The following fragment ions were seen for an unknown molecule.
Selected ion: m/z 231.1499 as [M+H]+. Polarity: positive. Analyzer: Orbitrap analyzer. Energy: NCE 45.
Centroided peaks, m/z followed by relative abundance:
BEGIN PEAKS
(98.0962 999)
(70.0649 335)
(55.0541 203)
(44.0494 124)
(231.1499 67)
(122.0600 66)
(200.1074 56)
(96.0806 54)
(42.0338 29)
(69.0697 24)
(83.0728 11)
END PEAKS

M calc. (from [M+H]+): 231.1499 - 1.0073 = 230.1426 Da
4 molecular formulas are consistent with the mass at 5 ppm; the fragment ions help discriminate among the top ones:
C11H19FN2O2 -1.9 ppm, 94%
C14H18N2O +3.1 ppm, 100%
C12H23O2P -4.1 ppm, 12%
Highest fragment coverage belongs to C14H18N2O, which deviates by +3.1 ppm and has RDBE 7.
Here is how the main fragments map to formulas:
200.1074 C13H14NO+, loss of methylamine (CH5N)
98.0962 C6H12N+, loss of C8H7NO
96.0806 C6H10N+, loss of C8H9NO
70.0649 C4H8N+, loss of C10H11NO
55.0541 C4H7+, loss of C10H12N2O
44.0494 C2H6N+, loss of C12H13NO
Name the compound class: Organoheterocyclic compounds > Indoles and derivatives > Hydroxyindoles
This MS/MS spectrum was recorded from CN1CCC(c2c[nH]c3ccc(O)cc23)CC1, which has the formula C14H18N2O.
